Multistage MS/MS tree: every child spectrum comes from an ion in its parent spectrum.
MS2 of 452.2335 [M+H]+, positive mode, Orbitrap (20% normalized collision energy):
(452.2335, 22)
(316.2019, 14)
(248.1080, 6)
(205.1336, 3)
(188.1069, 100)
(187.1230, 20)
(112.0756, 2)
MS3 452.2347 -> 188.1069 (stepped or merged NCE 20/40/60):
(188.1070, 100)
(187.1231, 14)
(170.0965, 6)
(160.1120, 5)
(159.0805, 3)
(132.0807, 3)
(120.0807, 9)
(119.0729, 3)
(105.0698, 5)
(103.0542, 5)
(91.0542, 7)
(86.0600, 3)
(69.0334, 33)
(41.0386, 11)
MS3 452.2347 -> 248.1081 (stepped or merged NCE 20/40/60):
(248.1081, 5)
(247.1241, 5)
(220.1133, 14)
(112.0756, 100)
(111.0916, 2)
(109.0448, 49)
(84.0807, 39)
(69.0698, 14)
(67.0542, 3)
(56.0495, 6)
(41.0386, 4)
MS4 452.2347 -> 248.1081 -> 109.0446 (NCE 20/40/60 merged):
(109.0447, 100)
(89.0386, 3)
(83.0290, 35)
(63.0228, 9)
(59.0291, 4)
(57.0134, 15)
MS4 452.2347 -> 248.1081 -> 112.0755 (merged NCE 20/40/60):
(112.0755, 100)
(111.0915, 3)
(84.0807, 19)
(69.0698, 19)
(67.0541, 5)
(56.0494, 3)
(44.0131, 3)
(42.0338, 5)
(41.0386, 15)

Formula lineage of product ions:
C26H31FN3O3+ -(C14H17FN2O2)-> C12H14NO+
C26H31FN3O3+ -(C12H16N2O)-> C14H15FNO2+ -(C7H9NO2)-> C7H6F+
C26H31FN3O3+ -(C12H16N2O)-> C14H15FNO2+ -(C8H5FO)-> C6H10NO+
{"formula": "C26H30FN3O3", "smiles": "O=C(NC(CN1CCCC1=O)c1ccccc1)C1CCCN(C(=O)Cc2ccc(F)cc2)C1"}
